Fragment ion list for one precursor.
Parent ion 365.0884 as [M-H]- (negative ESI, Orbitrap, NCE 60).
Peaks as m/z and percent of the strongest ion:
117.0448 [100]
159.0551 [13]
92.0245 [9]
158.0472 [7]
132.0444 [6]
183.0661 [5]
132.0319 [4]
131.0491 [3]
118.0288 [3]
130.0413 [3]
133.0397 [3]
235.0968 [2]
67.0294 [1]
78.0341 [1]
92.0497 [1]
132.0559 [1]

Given [M-H]-, one obtains M = 365.0884 + 1.0073 = 366.0957 Da.
Within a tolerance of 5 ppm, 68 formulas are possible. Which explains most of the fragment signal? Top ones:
C12H15N8O4P +0.8 ppm, 100%
C18H14N4O5 -2.0 ppm, 100%
C11H11FN10O4 +2.2 ppm, 100%
Fragment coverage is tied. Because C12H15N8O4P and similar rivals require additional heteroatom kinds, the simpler C18H14N4O5 is chosen (-2.0 ppm; RDBE 14).
Going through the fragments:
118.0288 C7H4NO-, loss of C11H9N3O4
92.0245 C4H2N3-, loss of C14H11NO5
Structural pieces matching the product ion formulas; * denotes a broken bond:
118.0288 *Nc1cccc(C(*)=O)c1
These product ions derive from O=C(O)c1cccc(Nc2nccc(Nc3ccc(O)c(C(=O)O)c3)n2)c1, molecular formula C18H14N4O5.
